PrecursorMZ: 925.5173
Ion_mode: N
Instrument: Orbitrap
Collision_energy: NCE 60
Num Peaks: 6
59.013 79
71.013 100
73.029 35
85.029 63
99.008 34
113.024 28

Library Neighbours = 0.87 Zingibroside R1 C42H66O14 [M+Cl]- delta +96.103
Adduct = [M-H]-
Neutral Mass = 926.5239
Formula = C48H78O17
Diagnostic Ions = 113.024 = hexuronic-acid or hexose ring fragment; 59.013 = acetate or sugar cross-ring ion
Class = Prenol lipids / Terpene glycosides
Np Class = Terpenoids > Triterpenoids
Smiles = CC1OC(OC2C(OC3C(OC4CCC5(C)C(CCC6(C)C5CC=C5C7CC(C)(C)CC(O)C7(C)CCC56C)C4(C)C)OC(C(=O)O)C(O)C3O)OC(CO)C(O)C2O)C(O)C(O)C1O
Main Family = Fabaceae
